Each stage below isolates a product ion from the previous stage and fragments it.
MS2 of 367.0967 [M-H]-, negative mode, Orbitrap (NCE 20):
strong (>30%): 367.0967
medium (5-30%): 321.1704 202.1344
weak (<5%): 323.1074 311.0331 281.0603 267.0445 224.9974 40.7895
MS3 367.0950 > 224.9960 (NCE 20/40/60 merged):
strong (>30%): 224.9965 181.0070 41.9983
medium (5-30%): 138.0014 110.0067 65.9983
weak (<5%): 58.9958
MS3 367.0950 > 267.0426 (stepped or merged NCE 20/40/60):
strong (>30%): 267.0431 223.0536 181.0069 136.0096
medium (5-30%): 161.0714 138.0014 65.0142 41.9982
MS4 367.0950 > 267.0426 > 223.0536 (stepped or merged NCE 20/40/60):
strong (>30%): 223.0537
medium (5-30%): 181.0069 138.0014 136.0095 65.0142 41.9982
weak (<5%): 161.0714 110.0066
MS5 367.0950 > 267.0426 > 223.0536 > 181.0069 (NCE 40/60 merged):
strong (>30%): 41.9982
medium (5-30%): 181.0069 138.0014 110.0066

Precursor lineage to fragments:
C16H19N2O6S- -(C8H14O2)-> C8H5N2O4S-
Top-ranked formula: C16H20N2O6S
Best-matching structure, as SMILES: Cc1c(C(=O)O)sc2[nH]c(=O)n(C(C)(C)C(=O)OC(C)(C)C)c(=O)c12
